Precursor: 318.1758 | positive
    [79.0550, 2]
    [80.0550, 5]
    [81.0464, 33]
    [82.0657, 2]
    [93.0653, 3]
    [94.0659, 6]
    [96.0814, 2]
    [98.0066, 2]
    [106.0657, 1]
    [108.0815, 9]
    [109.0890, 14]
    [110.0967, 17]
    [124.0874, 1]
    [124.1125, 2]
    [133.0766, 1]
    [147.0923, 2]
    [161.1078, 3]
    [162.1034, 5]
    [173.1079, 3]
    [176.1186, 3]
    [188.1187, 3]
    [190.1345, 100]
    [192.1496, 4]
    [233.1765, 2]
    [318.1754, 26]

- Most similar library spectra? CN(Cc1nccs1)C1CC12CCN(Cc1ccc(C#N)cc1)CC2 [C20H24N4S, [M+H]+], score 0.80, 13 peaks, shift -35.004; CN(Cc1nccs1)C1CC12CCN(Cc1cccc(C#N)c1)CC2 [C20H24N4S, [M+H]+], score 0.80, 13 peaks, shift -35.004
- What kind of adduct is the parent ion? [M+H]+
- Possible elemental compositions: C13H24FN5OS (-0.1 ppm), C16H23N5S (+3.5 ppm), C14H25FN3O2P (+5.3 ppm); 21 CHNOPSFCl formulas within 10 ppm
- Suggest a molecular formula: C16H23N5S
- Major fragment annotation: 190.1345 C11H16N3+; 110.0967 C7H12N+; 109.0890 C7H11N+; 108.0815 C7H10N+; 81.0464 C4H5N2+
- Which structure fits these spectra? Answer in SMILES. CN(Cc1nccs1)C1CC12CCN(Cc1cc[nH]n1)CC2
- Which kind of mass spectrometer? Bruker timsTOF Pro 2
- Collision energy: stepped 20/40/60 eV
- Collision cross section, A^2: 168.9
